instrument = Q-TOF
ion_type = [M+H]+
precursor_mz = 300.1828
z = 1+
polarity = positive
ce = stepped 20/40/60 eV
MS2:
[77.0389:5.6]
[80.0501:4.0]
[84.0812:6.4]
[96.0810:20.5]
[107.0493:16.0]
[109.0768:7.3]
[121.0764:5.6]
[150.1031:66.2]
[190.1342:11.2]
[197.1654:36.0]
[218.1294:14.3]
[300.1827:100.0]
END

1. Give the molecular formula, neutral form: C16H21N5O
2. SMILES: Cc1nc(C)c(C)c(N2CCC(c3nc(C4CC4)no3)C2)n1
